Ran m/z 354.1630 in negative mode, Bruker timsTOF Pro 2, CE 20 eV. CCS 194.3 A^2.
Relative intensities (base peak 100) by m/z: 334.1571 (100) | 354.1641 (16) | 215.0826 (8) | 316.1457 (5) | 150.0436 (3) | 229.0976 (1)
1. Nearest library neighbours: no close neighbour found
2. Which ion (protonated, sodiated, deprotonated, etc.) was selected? [M-H]-
3. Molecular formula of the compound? C20H22FN3O2
4. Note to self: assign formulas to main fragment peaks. 334.1571 C20H20N3O2-, 316.1457 C20H18N3O-, 215.0826 C12H11N2O2-
5. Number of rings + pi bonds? 11
6. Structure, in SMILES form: NC(=O)c1ccc(F)c(NC(=O)C2CCCN(Cc3ccccc3)C2)c1
7. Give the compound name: 1-benzyl-N-(5-carbamoyl-2-fluorophenyl)piperidine-3-carboxamide
